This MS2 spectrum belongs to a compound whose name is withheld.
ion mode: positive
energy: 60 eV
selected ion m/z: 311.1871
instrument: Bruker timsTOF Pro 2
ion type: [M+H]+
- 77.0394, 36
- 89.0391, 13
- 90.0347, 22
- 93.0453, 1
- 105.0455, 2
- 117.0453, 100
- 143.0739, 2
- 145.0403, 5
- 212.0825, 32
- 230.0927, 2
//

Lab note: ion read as [M+H]+, so M = 311.1871 - 1.0073 = 310.1798 Da.
Of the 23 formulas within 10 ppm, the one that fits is C18H22N4O (+1.5 ppm, RDBE 10).
Going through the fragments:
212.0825 C12H10N3O+, loss of C6H13N
90.0347 C6H4N+, loss of C12H19N3O
77.0394 C6H5+, loss of C12H18N4O; phenyl
Structural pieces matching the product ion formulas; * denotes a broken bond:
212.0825 *C(=O)c1nc(C2CC2)n(-c2ccccc2)n1
77.0394 *c1ccccc1
Identity: 5-cyclopropyl-N-(2,2-dimethylcyclobutyl)-1-phenyl-1H-1,2,4-triazole-3-carboxamide, C18H22N4O, structure CC1(C)CCC1NC(=O)c1nc(C2CC2)n(-c2ccccc2)n1.
